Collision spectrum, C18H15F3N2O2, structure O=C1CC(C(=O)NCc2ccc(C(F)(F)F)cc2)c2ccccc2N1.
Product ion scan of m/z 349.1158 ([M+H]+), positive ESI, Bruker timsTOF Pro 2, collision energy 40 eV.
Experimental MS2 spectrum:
109.0450; 3 C7H6F+ / 118.0652; 4 C8H8N+ / 128.0498; 49 C9H6N+ / 146.0606; 100 C9H8NO+ / 155.0549; 6 / 159.0420; 50 C8H6F3+
